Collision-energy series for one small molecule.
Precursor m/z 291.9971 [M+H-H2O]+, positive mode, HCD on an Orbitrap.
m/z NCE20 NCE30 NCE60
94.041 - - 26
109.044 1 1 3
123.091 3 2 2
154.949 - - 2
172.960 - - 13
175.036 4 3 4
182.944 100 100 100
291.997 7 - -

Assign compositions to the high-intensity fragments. 182.944 C7H4BrO+; 94.041 C6H6O+. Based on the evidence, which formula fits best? C13H12BrNO3. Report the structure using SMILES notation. O=C(NCC(O)c1ccoc1)c1ccccc1Br.
